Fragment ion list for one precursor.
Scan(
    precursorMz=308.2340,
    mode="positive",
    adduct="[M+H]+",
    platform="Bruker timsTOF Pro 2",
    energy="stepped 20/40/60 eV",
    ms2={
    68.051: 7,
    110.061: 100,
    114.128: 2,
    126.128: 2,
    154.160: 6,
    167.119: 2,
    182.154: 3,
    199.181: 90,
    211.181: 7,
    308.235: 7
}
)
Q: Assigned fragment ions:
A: 211.181 C12H23N2O+; 199.181 C11H23N2O+; 154.160 C10H20N+; 110.061 C6H8NO+; 68.051 C4H6N+
Q: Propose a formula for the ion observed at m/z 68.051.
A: C4H6N+
Q: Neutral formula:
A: C17H29N3O2
Q: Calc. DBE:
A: 5
Q: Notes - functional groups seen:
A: amide, secondary amine
Q: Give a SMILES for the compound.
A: C1CCCC(CNC(=O)C(C)(C)NCc2c(C)noc2C)C1
